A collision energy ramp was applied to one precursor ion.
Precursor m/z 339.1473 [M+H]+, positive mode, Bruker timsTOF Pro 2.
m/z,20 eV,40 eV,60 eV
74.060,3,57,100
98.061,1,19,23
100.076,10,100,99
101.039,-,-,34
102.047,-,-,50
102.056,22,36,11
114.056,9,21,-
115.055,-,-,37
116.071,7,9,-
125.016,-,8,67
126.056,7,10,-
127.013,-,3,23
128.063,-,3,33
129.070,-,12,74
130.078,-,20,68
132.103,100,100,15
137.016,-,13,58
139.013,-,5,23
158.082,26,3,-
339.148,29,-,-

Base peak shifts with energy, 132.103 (C6H14NO2+) first, then 74.060 (C3H8NO+) at the top of the ramp.
- For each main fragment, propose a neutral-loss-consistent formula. 158.082 C7H12NO3+, 137.016 C8H6Cl+, 132.103 C6H14NO2+, 130.078 C10H10+, 129.070 C10H9+, 128.063 C10H8+, 126.056 C6H8NO2+, 125.016 C7H6Cl+
- Which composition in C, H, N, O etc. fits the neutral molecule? C17H23ClN2O3
- Structure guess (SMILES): COCC1CN(C(=O)NCC2(c3ccc(Cl)cc3)CC2)CCO1
